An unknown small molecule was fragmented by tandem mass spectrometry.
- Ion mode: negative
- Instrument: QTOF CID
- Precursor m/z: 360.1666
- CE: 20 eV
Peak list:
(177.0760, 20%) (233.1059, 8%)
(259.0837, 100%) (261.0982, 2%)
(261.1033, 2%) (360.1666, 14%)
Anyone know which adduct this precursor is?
[M-H]-
Exact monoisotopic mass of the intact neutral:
361.1750
Can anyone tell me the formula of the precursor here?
C17H22N5O4-
Major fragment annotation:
259.0837 C12H11N4O3-, 233.1059 C11H13N4O2-
Give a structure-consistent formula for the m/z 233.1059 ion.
C11H13N4O2-
The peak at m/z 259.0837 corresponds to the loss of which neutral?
C5H11NO
What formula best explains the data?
C17H23N5O4
Number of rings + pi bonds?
9
Annotated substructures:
amide; alcohol; pyridine; pyrrolidine; imidazole
Putative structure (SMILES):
Cn1c(=O)n(C)c2nc(NC(=O)CCC(=O)N3CCCC3CO)ccc21
